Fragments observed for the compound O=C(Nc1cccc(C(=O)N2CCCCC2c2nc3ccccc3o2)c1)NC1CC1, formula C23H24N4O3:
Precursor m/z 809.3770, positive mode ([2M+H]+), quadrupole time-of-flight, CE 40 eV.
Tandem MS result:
30-100%: 405.1934 [C23H25N4O3+]	203.0821 [C11H11N2O2+] | 5-30%: 322.1560 [C19H20N3O2+]	286.1566 [C16H20N3O2+] | 0-5%: 322.1190 [C18H16N3O3+]
